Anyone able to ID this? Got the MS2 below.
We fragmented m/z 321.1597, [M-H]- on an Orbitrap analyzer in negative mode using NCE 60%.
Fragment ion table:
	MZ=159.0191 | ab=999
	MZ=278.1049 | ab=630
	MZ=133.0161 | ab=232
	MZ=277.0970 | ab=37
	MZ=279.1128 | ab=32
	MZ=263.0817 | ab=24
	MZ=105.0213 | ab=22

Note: [M-H]- assumed; M = 321.1597 + 1.0073 = 322.1670 Da.
Accurate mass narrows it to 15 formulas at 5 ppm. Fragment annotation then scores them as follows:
C15H23ClN6 -0.9 ppm, 87%
C17H26ClF3 -1.7 ppm, 87%
C20H22N2O2 -3.6 ppm, 100%
C12H24ClFN6O -4.5 ppm, 88%
The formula C20H22N2O2 best accounts for the observed fragments, at -3.6 ppm and RDBE 11.
Going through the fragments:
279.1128 C17H15N2O2-, loss of propene (C3H6)
278.1049 C17H14N2O2-, loss of C3H7
277.0970 C17H13N2O2-, loss of C3H8
159.0191 C8H3N2O2-, loss of C12H18
Substructures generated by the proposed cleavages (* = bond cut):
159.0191 *c1nc(=O)n(*)c2ccc(O)cc12
Confirmed: CC(C)c1ccc(-c2nc(=O)n(C(C)C)c3ccc(O)cc23)cc1 (C20H22N2O2).
